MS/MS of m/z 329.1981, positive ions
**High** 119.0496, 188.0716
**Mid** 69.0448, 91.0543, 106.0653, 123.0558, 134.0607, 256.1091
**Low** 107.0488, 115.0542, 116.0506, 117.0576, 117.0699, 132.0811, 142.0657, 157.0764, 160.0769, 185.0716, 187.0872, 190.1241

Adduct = [M+H]+
Formula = C18H24N4O2
Fragments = 256.1091 C14H14N3O2+, 188.0716 C11H10NO2+, 134.0607 C8H8NO+, 123.0558 C6H7N2O+, 119.0496 C8H7O+, 106.0653 C7H8N+, 91.0543 C7H7+, 69.0448 C3H5N2+
Rdbe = 9
Smiles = CCC(C)NC(=O)c1cccc(CNC(=O)CCn2cccn2)c1
Instrument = Bruker timsTOF Pro 2
Collision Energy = 40 eV
Ccs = 179.0
